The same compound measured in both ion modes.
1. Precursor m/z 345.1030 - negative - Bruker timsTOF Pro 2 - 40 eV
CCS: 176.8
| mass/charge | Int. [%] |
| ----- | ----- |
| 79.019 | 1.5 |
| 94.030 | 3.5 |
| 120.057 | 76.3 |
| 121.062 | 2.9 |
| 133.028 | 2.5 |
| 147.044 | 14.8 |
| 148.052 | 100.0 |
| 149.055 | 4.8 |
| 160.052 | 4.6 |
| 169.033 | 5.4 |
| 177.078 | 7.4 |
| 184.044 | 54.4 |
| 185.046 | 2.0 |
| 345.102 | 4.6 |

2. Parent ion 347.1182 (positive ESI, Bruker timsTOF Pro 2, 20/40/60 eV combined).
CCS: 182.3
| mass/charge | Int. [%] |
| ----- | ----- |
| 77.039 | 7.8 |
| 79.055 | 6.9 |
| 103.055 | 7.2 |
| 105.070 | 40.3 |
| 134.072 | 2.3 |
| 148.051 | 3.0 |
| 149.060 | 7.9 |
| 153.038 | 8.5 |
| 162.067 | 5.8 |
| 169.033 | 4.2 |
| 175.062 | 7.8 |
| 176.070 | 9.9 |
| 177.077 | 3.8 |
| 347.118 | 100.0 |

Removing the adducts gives 346.1103 from 345.1030 as [M-H]-, 346.1109 from 347.1182 as [M+H]+.
- Anyone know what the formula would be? C16H18N4O3S
- Assign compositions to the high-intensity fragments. from the [M+H]+ precursor, 175.062 C8H7N4O+; 153.038 C8H9OS+; 105.070 C8H9+; 103.055 C8H7+; 77.039 C6H5+
- SMILES: Cc1ccc(S(=O)(=O)NCCc2nnc(-c3ccco3)[nH]2)cc1C
